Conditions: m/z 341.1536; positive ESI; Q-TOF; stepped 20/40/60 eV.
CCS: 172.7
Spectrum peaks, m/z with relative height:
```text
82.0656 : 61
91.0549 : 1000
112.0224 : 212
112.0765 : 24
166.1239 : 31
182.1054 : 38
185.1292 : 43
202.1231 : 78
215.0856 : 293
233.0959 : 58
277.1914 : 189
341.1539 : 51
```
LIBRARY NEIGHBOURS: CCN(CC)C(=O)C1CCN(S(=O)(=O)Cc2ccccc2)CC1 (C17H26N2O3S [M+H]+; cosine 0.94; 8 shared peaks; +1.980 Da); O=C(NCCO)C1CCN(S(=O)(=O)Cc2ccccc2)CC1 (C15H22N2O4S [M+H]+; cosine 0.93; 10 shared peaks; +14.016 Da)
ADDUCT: [M+H]+
CANDIDATE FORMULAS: C16H24N2O4S (+1.9 ppm), C11H25ClN6O2S (+4.4 ppm), C12H17F5N6 (+8.3 ppm); 59 CHNOPSFCl formulas within 10 ppm
FORMULA: C16H24N2O4S
FRAGMENTS: 233.0959 C9H17N2O3S+; 215.0856 C9H15N2O2S+; 185.1292 C9H17N2O2+; 112.0224 C5H6NS+; 91.0549 C7H7+; 82.0656 C5H8N+
GROUPS: amide; alcohol; sulfonamide; benzene ring; piperidine
SMILES: C1CN(S(=O)(=O)Cc2ccccc2)CCC1C(=O)NCCCO
NAME: N-(3-hydroxypropyl)-1-phenylmethanesulfonylpiperidine-4-carboxamide
